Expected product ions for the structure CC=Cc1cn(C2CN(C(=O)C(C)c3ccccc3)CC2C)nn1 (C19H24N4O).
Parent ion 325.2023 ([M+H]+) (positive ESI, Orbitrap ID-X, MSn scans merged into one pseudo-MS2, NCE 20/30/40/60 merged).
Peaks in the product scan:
'105.0697' '999' "C8H9+"; '84.0804' '731' "C5H10N+"; '216.1383' '666' "C14H18NO+"; '148.1118' '553' "C10H14N+"; '51.0229' '243' "C4H3+"; '95.0491' '229' "C6H7O+"; '77.0385' '219' "C6H5+"; '79.0542' '181' "C6H7+"; '190.1337' '153'; '110.0710' '129' "C5H8N3+"; '103.0542' '123' "C8H7+"; '133.0884' '106' "C9H11N+"
